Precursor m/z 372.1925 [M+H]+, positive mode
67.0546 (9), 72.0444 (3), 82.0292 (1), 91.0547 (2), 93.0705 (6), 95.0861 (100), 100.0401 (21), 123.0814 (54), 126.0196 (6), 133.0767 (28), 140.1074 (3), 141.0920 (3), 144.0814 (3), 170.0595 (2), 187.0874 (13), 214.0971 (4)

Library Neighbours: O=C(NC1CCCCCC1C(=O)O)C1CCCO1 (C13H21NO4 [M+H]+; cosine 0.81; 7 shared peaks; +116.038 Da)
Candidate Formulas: C20H25N3O4 (+1.9 ppm), C10H26FN9O3S (-3.0 ppm), C13H22FN9O3 (+6.1 ppm); 60 CHNOPSFCl formulas within 10 ppm
Formula: C20H25N3O4
Precursor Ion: C20H26N3O4+
Rdbe: 10
Smiles: Cc1ccc(-c2noc(CCC(=O)NC3CCCCCC3C(=O)O)n2)cc1
Name: 2-{3-[3-(4-methylphenyl)-1,2,4-oxadiazol-5-yl]propanamido}cycloheptane-1-carboxylic acid
Instrument: Bruker timsTOF Pro 2
Collision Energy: 40 eV
Ccs: 196.6
